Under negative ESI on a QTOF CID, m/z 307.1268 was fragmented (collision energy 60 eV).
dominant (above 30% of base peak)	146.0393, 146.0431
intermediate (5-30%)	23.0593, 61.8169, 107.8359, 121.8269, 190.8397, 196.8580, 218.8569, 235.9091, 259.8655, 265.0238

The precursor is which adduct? [M-H]-
Empirical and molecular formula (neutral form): C16H18F2N2O2
Parent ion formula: C16H17F2N2O2-
Product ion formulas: 146.0393 C9H5FN-
Substructures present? amide; alcohol; benzene ring; indole; piperidine; aryl fluoride
Any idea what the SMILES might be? OCC1(F)CCCN(C(=O)Cc2c[nH]c3cc(F)ccc23)C1
